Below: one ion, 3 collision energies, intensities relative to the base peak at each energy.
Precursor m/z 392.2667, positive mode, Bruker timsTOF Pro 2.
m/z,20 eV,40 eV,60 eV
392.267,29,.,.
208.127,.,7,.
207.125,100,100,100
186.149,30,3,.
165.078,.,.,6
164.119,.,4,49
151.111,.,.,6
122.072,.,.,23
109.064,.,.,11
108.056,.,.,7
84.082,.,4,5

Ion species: [M+H]+
Peak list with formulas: 207.125 C10H15N4O+; 186.149 C10H20NO2+; 164.119 C9H14N3+; 122.072 C6H8N3+; 109.064 C7H9O+
What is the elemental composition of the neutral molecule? C20H33N5O3
Annotated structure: O=C(NCCc1nnc2n1CCCCC2)N1CCC(OCC2CCCO2)CC1
